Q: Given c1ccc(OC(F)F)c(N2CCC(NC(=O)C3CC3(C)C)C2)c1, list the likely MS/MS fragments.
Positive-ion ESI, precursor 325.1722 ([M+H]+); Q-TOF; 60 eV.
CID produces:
97.0653 (100) [C6H9O+]
77.0386 (49) [C6H5+]
172.0761 (39) [C11H10NO+]
69.0700 (30) [C5H9+]
79.0543 (26) [C6H7+]
212.0887 (25) [C11H12F2NO+]
133.0526 (25) [C8H7NO+]
120.0449 (25) [C7H6NO+]
